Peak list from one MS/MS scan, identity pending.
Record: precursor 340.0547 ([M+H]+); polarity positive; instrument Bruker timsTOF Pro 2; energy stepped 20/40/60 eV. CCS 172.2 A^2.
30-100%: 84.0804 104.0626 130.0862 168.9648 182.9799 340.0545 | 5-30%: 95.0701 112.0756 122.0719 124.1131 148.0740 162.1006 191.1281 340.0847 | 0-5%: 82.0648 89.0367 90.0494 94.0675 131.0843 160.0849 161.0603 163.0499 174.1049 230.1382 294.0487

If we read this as [M+H]+, the neutral should be 340.0547 - 1.0073 = 339.0474 Da.
Elemental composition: C15H18BrNO3, +1.2 ppm, RDBE 7.
Observed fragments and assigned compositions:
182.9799 C8H8Br+, loss of C7H11NO3
168.9648 C7H6Br+, loss of C8H13NO3
130.0862 C6H12NO2+, loss of C9H7BrO
124.1131 C8H14N+, loss of C7H5BrO3
112.0756 C6H10NO+, loss of C9H9BrO2
104.0626 C8H8+, loss of C7H11BrNO3
84.0804 C5H10N+, loss of C10H9BrO3; tetrahydropyridinium (piperidine type)
Structural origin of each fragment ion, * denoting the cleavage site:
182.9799 *CCc1ccc(Br)cc1
168.9648 *Cc1ccc(Br)cc1
130.0862 *N1CCC(C(=O)O)CC1
104.0626 *CCc1ccc(*)cc1
Match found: C15H18BrNO3 / O=C(O)C1CCN(C(=O)CCc2ccc(Br)cc2)CC1
